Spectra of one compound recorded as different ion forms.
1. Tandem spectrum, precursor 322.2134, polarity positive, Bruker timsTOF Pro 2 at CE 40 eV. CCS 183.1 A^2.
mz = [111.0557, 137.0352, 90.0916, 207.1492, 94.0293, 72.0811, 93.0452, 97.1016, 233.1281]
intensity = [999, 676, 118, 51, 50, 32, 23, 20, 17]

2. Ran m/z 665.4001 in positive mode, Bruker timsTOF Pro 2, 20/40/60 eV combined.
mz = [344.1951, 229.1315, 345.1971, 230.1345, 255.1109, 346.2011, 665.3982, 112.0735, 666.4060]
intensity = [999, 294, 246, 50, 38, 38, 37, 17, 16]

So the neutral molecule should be 321.2061 from 322.2134 as [M+H]+, 321.2054 from 665.4001 as [2M+Na]+.
Elemental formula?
C17H27N3O3
What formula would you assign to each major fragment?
from the [2M+Na]+ precursor, 344.1951 C17H27N3NaO3+, 255.1109 C13H16N2NaO2+, 229.1315 C12H18N2NaO+
Putative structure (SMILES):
CC(CO)CNC(=O)Nc1ncccc1OCC1CCCCC1
